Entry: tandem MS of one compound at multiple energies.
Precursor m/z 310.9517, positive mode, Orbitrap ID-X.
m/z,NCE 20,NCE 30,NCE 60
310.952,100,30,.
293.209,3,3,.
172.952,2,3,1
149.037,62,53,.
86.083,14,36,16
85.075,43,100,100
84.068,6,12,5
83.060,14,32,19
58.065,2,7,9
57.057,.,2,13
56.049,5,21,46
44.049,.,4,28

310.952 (C8H12BrN2O2S2+) rules the low-energy spectrum, and 85.075 (C4H9N2+) rules the high-energy one.
- What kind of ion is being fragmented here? [M+H]+
- Exercise: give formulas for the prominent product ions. 149.037 C4H9N2O2S+; 86.083 C4H10N2+; 85.075 C4H9N2+; 84.068 C4H8N2+; 83.060 C4H7N2+; 57.057 C3H7N+; 56.049 C3H6N+; 44.049 C2H6N+
- Which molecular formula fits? C8H11BrN2O2S2
- Any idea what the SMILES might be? O=S(=O)(c1ccc(Br)s1)N1CCNCC1
